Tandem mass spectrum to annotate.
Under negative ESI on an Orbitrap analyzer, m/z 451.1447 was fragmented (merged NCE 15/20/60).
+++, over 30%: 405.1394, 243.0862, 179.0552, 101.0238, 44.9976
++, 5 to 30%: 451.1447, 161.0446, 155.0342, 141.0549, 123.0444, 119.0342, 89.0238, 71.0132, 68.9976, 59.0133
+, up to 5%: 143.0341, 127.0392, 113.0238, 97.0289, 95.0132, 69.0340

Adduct [M+HCOO]- -> M = 451.1447 - 44.9982 = 406.1465 Da
Formula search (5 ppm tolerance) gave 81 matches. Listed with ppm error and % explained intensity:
C16H21F3N4O5 +0.2 ppm, 91%
C14H18N10O5 +0.8 ppm, 91%
C17H26O11 -2.5 ppm, 91%
Fragment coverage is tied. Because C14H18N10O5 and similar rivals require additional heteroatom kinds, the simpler C17H26O11 is chosen (-2.5 ppm; RDBE 5).
Formulas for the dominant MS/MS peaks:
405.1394 C17H25O11-, loss of formic acid from the adduct (CH2O2)
243.0862 C11H15O6-, loss of C7H12O7
179.0552 C6H11O6-, loss of C12H16O7
155.0342 C7H7O4-, loss of C11H20O9
141.0549 C7H9O3-, loss of C11H18O10
101.0238 C4H5O3-, loss of C14H22O10
89.0238 C3H5O3-, loss of C15H22O10
59.0133 C2H3O2-, loss of C16H24O11; acetate or sugar cross-ring ion
44.9976 CHO2-, loss of C17H26O11
Assigned: Morroniside / C17H26O11 / COC(=O)C1=COC(OC2OC(CO)C(O)C(O)C2O)C2C(C)OC(O)CC12
What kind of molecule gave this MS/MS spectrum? Carbohydrates and carbohydrate conjugates
What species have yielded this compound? Lonicera tatarica, Lonicera japonica and others
